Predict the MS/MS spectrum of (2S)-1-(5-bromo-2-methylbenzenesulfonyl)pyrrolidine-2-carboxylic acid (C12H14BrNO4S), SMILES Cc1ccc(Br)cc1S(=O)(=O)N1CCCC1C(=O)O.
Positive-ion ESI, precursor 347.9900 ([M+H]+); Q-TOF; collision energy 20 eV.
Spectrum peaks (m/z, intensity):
strong (>30%): 301.9846
medium (5-30%): 168.9655 232.9260
CCS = 162.4
